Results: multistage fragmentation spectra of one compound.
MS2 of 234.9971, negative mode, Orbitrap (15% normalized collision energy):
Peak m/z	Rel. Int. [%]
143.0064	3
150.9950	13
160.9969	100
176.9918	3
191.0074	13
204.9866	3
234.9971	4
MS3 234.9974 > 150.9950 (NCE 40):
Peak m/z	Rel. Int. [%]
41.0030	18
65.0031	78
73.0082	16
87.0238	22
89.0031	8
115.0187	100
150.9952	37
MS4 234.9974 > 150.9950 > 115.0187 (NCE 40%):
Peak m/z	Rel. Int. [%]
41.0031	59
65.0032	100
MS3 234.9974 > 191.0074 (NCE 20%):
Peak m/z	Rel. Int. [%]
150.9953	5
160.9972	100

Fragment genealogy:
C9H6ClF2O3- -(CH2F2O2)-> C8H4ClO- -(ClH)-> C8H3O-
C9H6ClF2O3- -(CO2)-> C8H6ClF2O-
- State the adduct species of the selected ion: [M-H]-
- what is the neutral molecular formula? C9H7ClF2O3
- Any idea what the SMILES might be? c1(OC)ccc(Cl)cc1C(F)(F)C(=O)O
